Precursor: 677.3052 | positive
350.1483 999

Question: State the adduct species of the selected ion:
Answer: [2M+Na]+
Question: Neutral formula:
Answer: C18H21N3O3
Question: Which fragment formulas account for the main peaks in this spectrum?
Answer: 350.1483 C18H21N3NaO3+
Question: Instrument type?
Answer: Bruker timsTOF Pro 2
Question: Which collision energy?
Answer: 20/40/60 eV combined
Question: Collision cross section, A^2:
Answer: 258.2
